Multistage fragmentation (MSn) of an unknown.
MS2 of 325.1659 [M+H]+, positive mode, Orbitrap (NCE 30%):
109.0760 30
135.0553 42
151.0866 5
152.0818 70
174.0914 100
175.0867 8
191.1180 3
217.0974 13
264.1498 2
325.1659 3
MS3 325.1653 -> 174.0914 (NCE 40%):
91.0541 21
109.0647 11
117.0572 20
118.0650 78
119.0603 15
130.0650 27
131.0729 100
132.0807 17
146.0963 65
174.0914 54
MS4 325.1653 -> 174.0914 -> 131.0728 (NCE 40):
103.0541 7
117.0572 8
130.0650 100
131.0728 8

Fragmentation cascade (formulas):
C18H21N4O2+ -(C7H9N3O)-> C11H12NO+ -(C2H3O)-> C9H9N+
FORMULA: C18H20N4O2
SMILES: c1ccc(NC(=O)NC2CC(=O)N(c3ccc(C)cc3)C2)nc1C
